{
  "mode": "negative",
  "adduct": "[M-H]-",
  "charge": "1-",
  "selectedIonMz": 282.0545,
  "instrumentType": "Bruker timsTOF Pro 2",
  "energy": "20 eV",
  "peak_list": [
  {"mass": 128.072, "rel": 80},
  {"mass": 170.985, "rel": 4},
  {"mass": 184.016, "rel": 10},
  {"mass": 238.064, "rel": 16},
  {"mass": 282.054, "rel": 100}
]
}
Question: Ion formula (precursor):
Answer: C13H13ClNO4-
Question: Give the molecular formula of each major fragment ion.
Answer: 238.064 C12H13ClNO2-, 184.016 C8H7ClNO2-, 128.072 C6H10NO2-
Question: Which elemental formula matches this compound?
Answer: C13H14ClNO4
Question: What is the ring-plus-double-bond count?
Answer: 7
Question: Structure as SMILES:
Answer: CN(C(=O)c1ccc(O)c(Cl)c1)C1CC(C(=O)O)C1
